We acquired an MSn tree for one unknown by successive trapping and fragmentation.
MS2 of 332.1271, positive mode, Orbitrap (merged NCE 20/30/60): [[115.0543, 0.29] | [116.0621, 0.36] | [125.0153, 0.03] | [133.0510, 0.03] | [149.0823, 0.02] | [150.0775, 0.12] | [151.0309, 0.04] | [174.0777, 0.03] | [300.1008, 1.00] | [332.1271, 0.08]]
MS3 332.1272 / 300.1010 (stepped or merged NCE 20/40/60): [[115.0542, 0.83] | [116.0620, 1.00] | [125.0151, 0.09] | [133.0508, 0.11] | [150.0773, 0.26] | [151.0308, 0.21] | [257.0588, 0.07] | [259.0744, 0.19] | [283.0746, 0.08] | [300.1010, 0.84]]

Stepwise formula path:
C16H19ClN5O+, minus CH4O gives C15H15ClN5+
What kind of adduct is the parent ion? [M+H]+
Composition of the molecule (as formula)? C16H18ClN5O
Canonical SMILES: COC(C)(CNc1ncnc2c1cnn2C)c1cccc(Cl)c1
